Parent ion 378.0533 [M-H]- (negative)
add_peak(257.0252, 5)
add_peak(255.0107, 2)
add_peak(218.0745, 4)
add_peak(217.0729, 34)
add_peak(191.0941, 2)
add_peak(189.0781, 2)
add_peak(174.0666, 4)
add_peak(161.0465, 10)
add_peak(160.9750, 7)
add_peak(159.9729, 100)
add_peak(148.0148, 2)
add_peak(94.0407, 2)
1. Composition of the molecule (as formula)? C16H15Cl2N5O2
2. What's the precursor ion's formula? C16H14Cl2N5O2-
3. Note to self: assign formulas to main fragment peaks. 257.0252 C11H11Cl2N2O-; 217.0729 C10H9N4O2-; 174.0666 C9H8N3O-; 161.0465 C7H5N4O-; 159.9729 C6H4Cl2N-
4. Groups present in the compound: amide; benzene ring; pyrrolidine; aryl chloride
5. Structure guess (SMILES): Nc1nccnc1C(=O)N1CCCC1C(=O)Nc1cc(Cl)cc(Cl)c1
6. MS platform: Bruker timsTOF Pro 2
7. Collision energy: 40 eV
8. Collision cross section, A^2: 197.0
